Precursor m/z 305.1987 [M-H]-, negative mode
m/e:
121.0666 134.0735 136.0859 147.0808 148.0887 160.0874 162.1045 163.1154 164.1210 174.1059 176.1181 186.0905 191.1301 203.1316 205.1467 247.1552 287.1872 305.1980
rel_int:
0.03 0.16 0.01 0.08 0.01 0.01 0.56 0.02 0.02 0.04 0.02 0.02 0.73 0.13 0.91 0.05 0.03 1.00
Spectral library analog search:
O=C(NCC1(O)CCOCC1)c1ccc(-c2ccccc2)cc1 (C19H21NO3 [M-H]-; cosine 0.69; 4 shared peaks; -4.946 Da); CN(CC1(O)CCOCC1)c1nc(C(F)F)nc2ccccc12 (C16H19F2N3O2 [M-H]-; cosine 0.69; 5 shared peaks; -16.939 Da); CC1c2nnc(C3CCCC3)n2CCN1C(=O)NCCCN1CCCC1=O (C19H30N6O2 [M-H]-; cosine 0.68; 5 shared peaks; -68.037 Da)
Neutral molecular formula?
C16H26N4O2
Which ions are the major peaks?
247.1552 C13H19N4O-, 205.1467 C11H17N4-, 203.1316 C11H15N4-, 191.1301 C10H15N4-, 162.1045 C9H12N3-, 134.0735 C7H8N3-, 121.0666 C8H9O-
Annotated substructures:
alcohol, tertiary amine, piperidine
What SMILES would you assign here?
OC1(CN2CCCC(c3n[nH]c(C4CC4)n3)C2)CCOCC1
MS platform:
Bruker timsTOF Pro 2
CE:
40 eV
Collision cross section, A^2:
174.4
